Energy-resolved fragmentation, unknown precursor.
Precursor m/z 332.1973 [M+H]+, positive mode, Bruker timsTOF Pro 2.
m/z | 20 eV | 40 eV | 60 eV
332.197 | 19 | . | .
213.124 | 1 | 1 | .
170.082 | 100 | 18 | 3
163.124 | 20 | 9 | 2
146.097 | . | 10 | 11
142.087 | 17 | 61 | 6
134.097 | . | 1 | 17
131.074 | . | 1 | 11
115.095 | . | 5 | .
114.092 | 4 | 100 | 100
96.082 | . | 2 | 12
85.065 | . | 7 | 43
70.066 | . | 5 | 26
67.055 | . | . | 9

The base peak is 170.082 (C8H12NO3+) when the collision energy is low and 114.092 (C6H12NO+) when it is high.
1. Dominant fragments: 170.082 C8H12NO3+; 163.124 C10H15N2+; 146.097 C10H12N+; 142.087 C7H12NO2+; 134.097 C9H12N+; 131.074 C9H9N+; 114.092 C6H12NO+; 96.082 C6H10N+
2. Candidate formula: C18H25N3O3
3. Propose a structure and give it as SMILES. CN1CCN(C(=O)CN2CCCCC(O)C2=O)Cc2ccccc21
